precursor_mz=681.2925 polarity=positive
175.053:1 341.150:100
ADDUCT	[2M+H]+
FORMULA	C19H20N2O4
GROUPS	amide, lactam, benzene ring
SMILES	CCOc1ccc(C(=O)Nc2ccc3c(c2)C(=O)NC3)cc1OCC
NAME	3,4-diethoxy-N-(3-oxo-2,3-dihydro-1H-isoindol-5-yl)benzamide
INSTRUMENT	Bruker timsTOF Pro 2
COLLISION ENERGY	20 eV
CCS	277.4
